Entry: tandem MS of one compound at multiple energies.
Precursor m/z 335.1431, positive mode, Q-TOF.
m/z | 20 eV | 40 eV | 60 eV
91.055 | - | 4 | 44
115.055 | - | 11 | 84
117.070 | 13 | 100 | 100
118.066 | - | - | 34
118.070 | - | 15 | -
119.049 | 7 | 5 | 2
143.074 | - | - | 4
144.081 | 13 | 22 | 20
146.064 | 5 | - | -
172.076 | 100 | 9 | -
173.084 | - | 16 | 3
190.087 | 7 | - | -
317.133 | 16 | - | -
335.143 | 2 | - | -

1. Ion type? [M+H]+
2. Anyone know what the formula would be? C17H22N2O3S
3. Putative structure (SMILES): Cc1ccc(-c2nc(CS(=O)CC(=O)NCC(C)C)co2)cc1
